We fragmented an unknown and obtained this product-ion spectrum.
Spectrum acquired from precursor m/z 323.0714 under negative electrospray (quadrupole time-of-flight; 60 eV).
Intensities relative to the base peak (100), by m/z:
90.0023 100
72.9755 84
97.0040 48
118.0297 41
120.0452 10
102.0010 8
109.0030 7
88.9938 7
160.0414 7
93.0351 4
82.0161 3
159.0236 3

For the [M-H]- case the neutral comes to 323.0714 + 1.0073 = 324.0787 Da.
10 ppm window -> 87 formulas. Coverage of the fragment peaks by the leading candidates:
C11H17FN2O6S -1.4 ppm, 98%
C7H13F5N6OS -1.5 ppm, 68%
C15H12N6OS -2.0 ppm, 83%
C14H16N2O5S +2.1 ppm, 100%
C12H18F2N2O2S2 +2.8 ppm, 97%
Fragment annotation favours C14H16N2O5S, with a +2.1 ppm error and RDBE of 8.
Taking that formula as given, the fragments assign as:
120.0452 C7H6NO-, loss of C7H9NO4S
118.0297 C7H4NO-, loss of C7H11NO4S
97.0040 C3HN2O2-, loss of C11H14O3S
90.0023 C2H4NOS-, loss of C12H11NO4
72.9755 C2HOS-, loss of C12H14N2O4
It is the C14H16N2O5S compound drawn as COc1ccc(CNC(=O)CN2CSCC2=O)cc1C(=O)O.
